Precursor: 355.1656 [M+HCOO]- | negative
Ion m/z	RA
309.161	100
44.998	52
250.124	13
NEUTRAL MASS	310.1681
CANDIDATE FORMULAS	C19H22N2O2 (-2.4 ppm), C11H24ClFN6O (-3.3 ppm), C13H27ClN2O4 (+4.7 ppm); 12 CHNOPSFCl formulas within 5 ppm
FORMULA	C19H22N2O2
FRAGMENTS	309.161 C19H21N2O2-, 250.124 C17H16NO-
NEUTRAL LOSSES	CH2O2 (formic acid from the adduct) to 309.161
GROUPS	amide, benzene ring
SMILES	CC(=O)NC(Cc1ccccc1)C(=O)NC(C)c1ccccc1
INSTRUMENT	Orbitrap ID-X
COLLISION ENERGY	NCE 15
